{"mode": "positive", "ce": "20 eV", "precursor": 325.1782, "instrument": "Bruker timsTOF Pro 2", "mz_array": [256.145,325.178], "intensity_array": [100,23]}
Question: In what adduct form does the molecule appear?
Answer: [M+H]+
Question: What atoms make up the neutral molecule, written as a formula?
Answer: C17H20N6O
Question: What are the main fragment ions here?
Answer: 256.145 C15H18N3O+
Question: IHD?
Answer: 11
Question: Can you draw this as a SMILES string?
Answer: Cc1ccc2nc(CN3CCCCC3c3nnc[nH]3)cc(=O)n2c1
